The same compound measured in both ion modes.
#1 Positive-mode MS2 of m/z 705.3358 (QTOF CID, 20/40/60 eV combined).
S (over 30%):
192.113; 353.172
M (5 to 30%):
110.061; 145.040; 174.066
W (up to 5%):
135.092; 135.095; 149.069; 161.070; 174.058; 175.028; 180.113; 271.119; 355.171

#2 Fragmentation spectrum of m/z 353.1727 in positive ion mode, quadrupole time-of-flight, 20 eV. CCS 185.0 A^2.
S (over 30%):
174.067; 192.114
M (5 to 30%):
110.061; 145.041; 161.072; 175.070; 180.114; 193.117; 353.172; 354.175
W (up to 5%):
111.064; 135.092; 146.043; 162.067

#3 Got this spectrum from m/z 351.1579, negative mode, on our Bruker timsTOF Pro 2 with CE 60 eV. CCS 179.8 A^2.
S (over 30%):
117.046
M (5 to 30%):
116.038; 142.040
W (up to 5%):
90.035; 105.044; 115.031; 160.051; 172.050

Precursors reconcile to 352.1643 from 705.3358 as [2M+H]+, 352.1654 from 353.1727 as [M+H]+, 352.1652 from 351.1579 as [M-H]-.
1. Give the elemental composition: C18H20N6O2
2. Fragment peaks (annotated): from the [M-H]- precursor, 160.051 C8H6N3O-; 142.040 C8H4N3-; 117.046 C7H5N2-; 116.038 C7H4N2-; 90.035 C6H4N-
3. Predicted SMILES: CN1C(=O)CC(CNC(=O)c2cccc3[nH]cnc23)C1c1cnn(C)c1
